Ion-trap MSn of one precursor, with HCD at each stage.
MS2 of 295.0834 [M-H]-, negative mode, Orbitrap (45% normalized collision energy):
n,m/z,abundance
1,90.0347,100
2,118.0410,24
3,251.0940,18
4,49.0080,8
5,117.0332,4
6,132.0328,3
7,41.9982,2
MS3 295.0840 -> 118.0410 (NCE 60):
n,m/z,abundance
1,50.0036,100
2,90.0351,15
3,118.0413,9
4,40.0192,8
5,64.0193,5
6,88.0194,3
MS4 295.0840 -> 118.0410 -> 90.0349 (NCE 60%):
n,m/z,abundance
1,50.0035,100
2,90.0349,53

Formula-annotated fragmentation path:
C15H11N4O3- -(C9H7NO3)-> C6H4N3- -(N2)-> C6H4N-
- Top-ranked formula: C15H12N4O3
- SMILES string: O=C(O)c1cccc(CNC(=O)c2ccc3n[nH]nc3c2)c1
